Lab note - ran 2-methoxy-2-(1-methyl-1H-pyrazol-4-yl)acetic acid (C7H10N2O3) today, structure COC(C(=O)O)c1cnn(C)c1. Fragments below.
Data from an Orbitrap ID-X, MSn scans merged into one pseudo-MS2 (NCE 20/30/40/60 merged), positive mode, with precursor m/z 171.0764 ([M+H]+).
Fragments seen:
Large (above 30% of base peak) at m/z 171.0764 111.0551 139.0500 83.0602.
Medium (5-30%) at m/z 42.0338 56.0494 68.0492 127.0864 157.0606 61.0281 70.0285 89.0230 112.0629.
Small (below 5%) at m/z 95.0602 71.0602 66.0336.
